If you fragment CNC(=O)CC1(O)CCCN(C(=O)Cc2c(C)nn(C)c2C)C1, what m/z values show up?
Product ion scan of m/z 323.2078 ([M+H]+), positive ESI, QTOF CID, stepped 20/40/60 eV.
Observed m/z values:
mz=82.066 relInt=3
mz=96.081 relInt=20
mz=123.092 relInt=100
mz=124.091 relInt=8
mz=151.087 relInt=4
mz=155.118 relInt=22
mz=169.097 relInt=3
mz=173.129 relInt=6
mz=250.155 relInt=4
mz=305.197 relInt=12
mz=323.208 relInt=42
CCS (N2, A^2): 180.0
